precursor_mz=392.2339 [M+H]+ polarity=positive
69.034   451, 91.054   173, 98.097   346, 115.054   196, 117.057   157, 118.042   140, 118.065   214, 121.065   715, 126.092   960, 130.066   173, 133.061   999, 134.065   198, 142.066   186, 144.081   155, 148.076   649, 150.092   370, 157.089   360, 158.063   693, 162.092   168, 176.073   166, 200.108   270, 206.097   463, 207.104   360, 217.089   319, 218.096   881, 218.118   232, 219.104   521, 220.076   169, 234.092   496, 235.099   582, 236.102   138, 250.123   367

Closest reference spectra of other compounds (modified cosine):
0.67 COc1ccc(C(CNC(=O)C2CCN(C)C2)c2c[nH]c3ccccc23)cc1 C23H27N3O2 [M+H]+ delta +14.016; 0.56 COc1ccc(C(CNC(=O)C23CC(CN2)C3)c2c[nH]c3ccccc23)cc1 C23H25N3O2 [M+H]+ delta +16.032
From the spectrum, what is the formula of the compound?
C24H29N3O2
Interpreted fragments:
218.096 C16H12N+, 126.092 C7H12NO+, 121.065 C8H9O+
Putative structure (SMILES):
CCC1NCCC1C(=O)NCC(c1ccc(OC)cc1)c1c[nH]c2ccccc12
Identify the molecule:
2-ethyl-N-[2-(1H-indol-3-yl)-2-(4-methoxyphenyl)ethyl]pyrrolidine-3-carboxamide
Instrument:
Bruker timsTOF Pro 2
Collision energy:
60 eV
Collision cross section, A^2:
202.4
